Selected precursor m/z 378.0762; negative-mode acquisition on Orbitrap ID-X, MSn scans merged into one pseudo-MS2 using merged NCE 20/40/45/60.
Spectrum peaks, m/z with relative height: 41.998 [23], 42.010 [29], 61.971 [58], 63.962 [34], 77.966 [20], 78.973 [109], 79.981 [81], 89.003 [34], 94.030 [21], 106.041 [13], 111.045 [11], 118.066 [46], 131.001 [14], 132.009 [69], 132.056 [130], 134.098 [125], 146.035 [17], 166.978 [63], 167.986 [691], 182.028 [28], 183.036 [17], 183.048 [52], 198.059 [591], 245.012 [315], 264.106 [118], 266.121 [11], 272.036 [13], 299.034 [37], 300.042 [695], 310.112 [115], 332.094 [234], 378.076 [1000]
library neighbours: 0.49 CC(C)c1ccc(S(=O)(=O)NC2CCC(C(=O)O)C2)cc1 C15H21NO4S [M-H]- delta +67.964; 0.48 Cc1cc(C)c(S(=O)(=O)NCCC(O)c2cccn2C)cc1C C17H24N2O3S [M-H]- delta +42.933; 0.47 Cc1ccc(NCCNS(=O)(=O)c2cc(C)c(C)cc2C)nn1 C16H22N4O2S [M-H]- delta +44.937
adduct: [M-H]-
neutral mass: 379.0836
formula: C19H14ClN5O2
fragments: 300.042 C14H9ClN4O2-; 299.034 C14H8ClN4O2-; 245.012 C12H6ClN2O2-; 167.986 C7H3ClNO2-; 132.056 C7H6N3-; 132.009 C7H2NO2-; 89.003 C6HO-
diagnostic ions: 41.998 = cyanate
smiles: Cc1[nH]nc2ncc(C(=O)Nc3ccc(Oc4ccncc4)c(Cl)c3)cc12
